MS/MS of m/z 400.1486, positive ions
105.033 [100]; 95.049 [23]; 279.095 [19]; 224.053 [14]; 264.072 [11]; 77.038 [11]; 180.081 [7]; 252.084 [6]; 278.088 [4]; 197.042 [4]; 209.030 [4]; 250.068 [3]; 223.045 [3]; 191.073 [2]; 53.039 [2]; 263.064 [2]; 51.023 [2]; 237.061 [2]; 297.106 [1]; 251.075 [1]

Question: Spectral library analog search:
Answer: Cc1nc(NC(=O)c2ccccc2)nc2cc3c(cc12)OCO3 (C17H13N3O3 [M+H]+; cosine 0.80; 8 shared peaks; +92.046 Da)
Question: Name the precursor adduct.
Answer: [M+H]+
Question: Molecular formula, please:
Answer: C24H21N3OS
Question: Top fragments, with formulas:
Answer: 279.095 C17H15N2S+; 278.088 C17H14N2S+; 264.072 C16H12N2S+; 105.033 C7H5O+; 77.038 C6H5+
Question: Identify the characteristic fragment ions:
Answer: 105.033 = benzoyl, 77.038 = phenyl
Question: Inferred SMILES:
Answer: CCc1nc(-c2cccc(C)c2)c(-c2ccnc(NC(=O)c3ccccc3)c2)s1
Question: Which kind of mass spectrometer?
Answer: Orbitrap ID-X
Question: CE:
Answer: NCE 60%
